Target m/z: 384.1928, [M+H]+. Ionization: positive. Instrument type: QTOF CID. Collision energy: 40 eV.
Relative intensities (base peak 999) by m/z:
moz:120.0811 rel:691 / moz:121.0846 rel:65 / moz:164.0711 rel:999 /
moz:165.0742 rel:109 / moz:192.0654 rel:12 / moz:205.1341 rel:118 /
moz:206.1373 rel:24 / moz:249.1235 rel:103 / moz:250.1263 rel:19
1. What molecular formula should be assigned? C21H25N3O4
2. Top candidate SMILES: CCN(CC(=O)Nc1ccc(C)cc1)CC(=O)Nc1ccc2c(c1)OCCO2
